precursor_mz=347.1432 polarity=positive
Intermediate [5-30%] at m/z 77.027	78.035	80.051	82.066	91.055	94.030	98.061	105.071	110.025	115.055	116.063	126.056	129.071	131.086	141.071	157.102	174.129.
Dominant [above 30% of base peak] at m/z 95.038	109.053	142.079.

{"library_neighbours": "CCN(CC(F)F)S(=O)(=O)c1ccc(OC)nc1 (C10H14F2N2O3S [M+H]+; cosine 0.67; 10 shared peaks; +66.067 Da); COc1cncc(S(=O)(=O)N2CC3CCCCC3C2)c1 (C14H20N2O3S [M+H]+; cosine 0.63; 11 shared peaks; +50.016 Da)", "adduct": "[M+H]+", "candidate_formulas": "C18H22N2O3S (+2.3 ppm), C16H19FN6S (-4.8 ppm), C10H18F4N6O3 (-5.0 ppm); 78 CHNOPSFCl formulas within 10 ppm", "formula": "C18H22N2O3S", "fragments": "142.079 C11H10+; 109.053 C6H7NO+; 95.038 C5H5NO+", "diagnostic_ions": "91.055 = benzyl/tropylium", "smiles": "COc1ccc(S(=O)(=O)N2CC(c3ccc(C)cc3)CC2C)cn1", "instrument": "Bruker timsTOF Pro 2", "collision_energy": "60 eV", "ccs": "186.4"}
